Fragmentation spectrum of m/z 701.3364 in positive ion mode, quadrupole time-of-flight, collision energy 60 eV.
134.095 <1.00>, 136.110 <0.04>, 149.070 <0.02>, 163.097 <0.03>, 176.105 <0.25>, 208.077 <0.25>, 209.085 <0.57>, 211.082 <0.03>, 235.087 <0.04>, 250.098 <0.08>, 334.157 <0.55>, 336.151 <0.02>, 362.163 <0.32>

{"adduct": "[2M+Na]+", "formula": "C15H25N5O2S", "smiles": "CC1CC(C)CN(C(=O)CSc2nnnn2C2CCOCC2)C1"}
